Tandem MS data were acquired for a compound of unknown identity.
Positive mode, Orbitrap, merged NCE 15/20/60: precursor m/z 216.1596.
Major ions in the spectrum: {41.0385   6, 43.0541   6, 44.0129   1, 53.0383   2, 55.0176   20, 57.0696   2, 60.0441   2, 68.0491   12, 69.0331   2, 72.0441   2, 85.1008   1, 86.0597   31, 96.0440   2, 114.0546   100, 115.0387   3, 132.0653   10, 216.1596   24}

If [M+H]+ is correct, the neutral compound is 216.1596 - 1.0073 = 215.1523 Da.
Only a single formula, C11H21NO3, lies within 5 ppm of the measured mass (+0.8 ppm, RDBE 2).
Here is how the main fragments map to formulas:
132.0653 C5H10NO3+, loss of C6H12
114.0546 C5H8NO2+, loss of C6H14O
86.0597 C4H8NO+, loss of C7H14O2
68.0491 C4H6N+, loss of C7H16O3
55.0176 C3H3O+, loss of C8H19NO2
43.0541 C3H7+, loss of C8H15NO3
41.0385 C3H5+, loss of C8H17NO3
Substructure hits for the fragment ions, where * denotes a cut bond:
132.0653 *OC(=O)CCC(=O)CN
114.0546 *C(=O)CCC(=O)CN
86.0597 *CCC(=O)CN
Structure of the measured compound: Hexaminolevulinate, C11H21NO3, CCCCCCOC(=O)CCC(=O)CN.
What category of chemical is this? Amino acids, peptides, and analogues
